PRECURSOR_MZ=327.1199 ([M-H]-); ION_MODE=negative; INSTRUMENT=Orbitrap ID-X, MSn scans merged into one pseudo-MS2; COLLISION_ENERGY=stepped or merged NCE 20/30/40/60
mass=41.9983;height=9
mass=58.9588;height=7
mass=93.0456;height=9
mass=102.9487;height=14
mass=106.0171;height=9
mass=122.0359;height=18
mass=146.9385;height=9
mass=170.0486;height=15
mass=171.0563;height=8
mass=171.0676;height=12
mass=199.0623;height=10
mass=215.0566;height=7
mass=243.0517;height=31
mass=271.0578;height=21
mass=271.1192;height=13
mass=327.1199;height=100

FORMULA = C15H16N6O3
FRAGMENTS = 271.0578 C11H7N6O3-; 41.9983 CNO-
SMILES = CC(C)(C)OC(=O)c1ccc(-n2[nH]cc(-n3ccnn3)c2=O)nc1
NAME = IOX4
